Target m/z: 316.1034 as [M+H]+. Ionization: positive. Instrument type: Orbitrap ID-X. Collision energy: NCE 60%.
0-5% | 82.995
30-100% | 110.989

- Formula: C14H21NO3S2
- Annotate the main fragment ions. 110.989 C5H3OS+
- Neutral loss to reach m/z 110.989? C9H19NO2S
- Identify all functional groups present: amide, sulfone, piperidine, thiophene
- Any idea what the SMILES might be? CC(C)CS(=O)(=O)C1CCCN(C(=O)c2ccsc2)C1
- Title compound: 3-(2-methylpropanesulfonyl)-1-(thiophene-3-carbonyl)piperidine
